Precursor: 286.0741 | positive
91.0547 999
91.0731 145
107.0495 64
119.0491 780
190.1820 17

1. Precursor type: [M+H]+
2. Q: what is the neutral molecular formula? C12H15NO5S
3. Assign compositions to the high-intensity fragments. 119.0491 C8H7O+; 107.0495 C7H7O+; 91.0547 C7H7+
4. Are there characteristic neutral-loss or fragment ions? 91.0547 = benzyl/tropylium
5. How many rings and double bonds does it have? 6
6. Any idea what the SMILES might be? CC(C(=O)O)N(C)S(=O)(=O)c1ccc2c(c1)CCO2
7. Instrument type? Bruker timsTOF Pro 2
8. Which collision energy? 60 eV
9. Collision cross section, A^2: 158.6
